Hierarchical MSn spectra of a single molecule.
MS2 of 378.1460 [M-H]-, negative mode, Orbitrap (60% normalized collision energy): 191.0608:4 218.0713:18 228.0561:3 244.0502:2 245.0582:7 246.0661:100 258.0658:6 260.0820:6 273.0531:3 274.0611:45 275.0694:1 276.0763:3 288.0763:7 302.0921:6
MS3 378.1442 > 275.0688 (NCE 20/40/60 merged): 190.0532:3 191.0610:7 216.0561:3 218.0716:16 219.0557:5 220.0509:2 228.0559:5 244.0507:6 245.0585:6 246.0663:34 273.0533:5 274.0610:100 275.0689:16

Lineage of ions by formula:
C21H20N3O4- -(C5H11O2)-> C16H9N3O2-
Question: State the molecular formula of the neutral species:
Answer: C21H21N3O4
Question: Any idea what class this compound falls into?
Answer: Diazanaphthalenes / Benzodiazines
Question: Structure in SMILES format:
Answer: C#Cc1cccc(Nc2ncnc3cc(OCCOC)c(OCCO)cc23)c1
